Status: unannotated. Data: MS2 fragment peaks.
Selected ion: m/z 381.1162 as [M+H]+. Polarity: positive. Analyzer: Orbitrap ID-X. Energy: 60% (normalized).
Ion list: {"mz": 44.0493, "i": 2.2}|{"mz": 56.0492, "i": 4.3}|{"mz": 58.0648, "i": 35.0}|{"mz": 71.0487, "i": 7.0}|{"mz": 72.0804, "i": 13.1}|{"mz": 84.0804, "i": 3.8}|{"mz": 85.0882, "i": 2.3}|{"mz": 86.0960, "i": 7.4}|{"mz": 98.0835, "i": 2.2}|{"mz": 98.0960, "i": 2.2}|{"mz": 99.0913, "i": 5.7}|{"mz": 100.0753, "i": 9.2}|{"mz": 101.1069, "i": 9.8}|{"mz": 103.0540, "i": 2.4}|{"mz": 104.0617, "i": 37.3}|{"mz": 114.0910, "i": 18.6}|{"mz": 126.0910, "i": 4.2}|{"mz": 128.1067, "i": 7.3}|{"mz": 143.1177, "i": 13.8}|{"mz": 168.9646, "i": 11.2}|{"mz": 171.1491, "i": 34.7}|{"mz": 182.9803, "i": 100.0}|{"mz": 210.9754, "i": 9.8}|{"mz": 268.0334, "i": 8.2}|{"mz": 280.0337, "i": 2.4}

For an [M+H]+ ion, the uncharged species has mass 381.1162 - 1.0073 = 380.1089 Da.
The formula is C18H25BrN2O2 (-2.7 ppm, RDBE 7).
Can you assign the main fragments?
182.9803 C8H8Br+, loss of C10H18N2O2
171.1491 C9H19N2O+, loss of C9H7BrO
114.0910 C6H12NO+, loss of C12H14BrNO
104.0617 C8H8+, loss of C10H18BrN2O2
58.0648 C3H8N+, loss of C15H18BrNO2
Candidate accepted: C1CCN(C2CCOC2)CCN1C(=O)CCc1ccccc1Br, C18H25BrN2O2.
The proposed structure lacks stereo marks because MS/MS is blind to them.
